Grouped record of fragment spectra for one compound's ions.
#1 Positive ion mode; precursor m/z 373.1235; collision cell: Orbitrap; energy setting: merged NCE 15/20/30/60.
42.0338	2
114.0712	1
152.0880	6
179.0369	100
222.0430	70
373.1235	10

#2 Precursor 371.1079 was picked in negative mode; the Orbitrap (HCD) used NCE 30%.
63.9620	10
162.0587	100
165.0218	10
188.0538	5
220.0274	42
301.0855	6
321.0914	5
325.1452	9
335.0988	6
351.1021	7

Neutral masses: 372.1162 from 373.1235 as [M+H]+; 372.1152 from 371.1079 as [M-H]-.
FORMULA	C16H19ClF2N4O2
FRAGMENTS	from the [M-H]- precursor, 351.1021 C16H17ClFN4O2-; 321.0914 C15H15ClFN4O-; 301.0855 C15H14ClN4O-; 220.0274 C10H7ClN3O-
SMILES	Cn1c(CNC(=O)N2CCC(F)(F)C(CO)C2)nc2cccc(Cl)c21
